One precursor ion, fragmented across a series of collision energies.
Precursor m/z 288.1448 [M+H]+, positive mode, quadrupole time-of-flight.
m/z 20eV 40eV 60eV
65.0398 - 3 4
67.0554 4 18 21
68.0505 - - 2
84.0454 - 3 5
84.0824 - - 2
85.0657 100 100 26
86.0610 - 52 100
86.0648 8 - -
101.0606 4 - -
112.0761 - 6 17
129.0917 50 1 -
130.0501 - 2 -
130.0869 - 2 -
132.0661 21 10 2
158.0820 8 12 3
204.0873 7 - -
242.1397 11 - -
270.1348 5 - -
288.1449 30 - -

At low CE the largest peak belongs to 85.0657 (C5H9O+); by high CE, 86.0610 (C4H8NO+) is largest.
Provide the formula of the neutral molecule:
C13H21NO6
Proposed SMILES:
CC(OCC1CCCO1)C(=O)N1CCOCC1C(=O)O
